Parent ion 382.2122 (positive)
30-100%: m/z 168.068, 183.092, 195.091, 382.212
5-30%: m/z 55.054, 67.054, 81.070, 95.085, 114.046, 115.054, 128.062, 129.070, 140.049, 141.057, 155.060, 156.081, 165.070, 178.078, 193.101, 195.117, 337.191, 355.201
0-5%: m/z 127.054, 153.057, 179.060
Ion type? [M+H]+. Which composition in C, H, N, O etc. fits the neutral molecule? C22H27N3O3. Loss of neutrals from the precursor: CH3NO (formamide (or NH3 + CO)) to 337.191. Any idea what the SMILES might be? COC(=O)CC1CCC(c2ccc(-c3nc(C(N)=O)c(C)nc3C)cc2)CC1. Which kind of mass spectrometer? Orbitrap ID-X, MSn scans merged into one pseudo-MS2. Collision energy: stepped or merged NCE 20/40/45/60.
